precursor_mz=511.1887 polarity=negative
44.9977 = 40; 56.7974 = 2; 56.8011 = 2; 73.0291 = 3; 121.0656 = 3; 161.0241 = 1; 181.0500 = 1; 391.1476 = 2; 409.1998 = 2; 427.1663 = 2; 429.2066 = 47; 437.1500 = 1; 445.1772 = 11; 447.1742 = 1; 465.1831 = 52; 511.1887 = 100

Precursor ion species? [M+HCOO]-
Formula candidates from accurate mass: C19H35N2O7PS (+0.5 ppm), C21H37Cl2N2O3P (-3.0 ppm), C13H32ClFN8O5S (+3.4 ppm), C19H24F2N8O4 (+3.5 ppm), C25H32ClFO5 (-3.7 ppm); 123 CHNOPSFCl formulas within 5 ppm
Elemental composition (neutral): C25H32ClFO5
Predicted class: Steroids and steroid derivatives / Pregnane steroids
Resolved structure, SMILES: CCC(=O)OC1(C(=O)CCl)C(C)CC2C3CCC4=CC(=O)C=CC4(C)C3(F)C(O)CC21C
Identify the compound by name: Clobetasol propionate
Instrument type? Orbitrap ID-X, MSn scans merged into one pseudo-MS2
Energy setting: merged NCE 15/20/40/60
